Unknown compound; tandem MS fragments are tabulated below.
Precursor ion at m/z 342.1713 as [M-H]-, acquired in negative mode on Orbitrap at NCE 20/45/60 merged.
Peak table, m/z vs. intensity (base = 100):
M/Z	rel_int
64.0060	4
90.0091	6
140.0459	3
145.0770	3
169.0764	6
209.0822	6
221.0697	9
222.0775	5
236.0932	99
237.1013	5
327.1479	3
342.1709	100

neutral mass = 343.1797
precursor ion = C21H20N5-
fragments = 237.1013 C13H11N5-, 236.0932 C13H10N5-, 222.0775 C12H8N5-, 221.0697 C12H7N5-, 209.0822 C12H9N4-
formula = C21H21N5
rdbe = 14
groups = aniline nitrogen, benzene ring, pyrazole, pyrimidine
smiles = CCc1ccc(Nc2ncnc3c2cnn3Cc2ccc(C)cc2)cc1
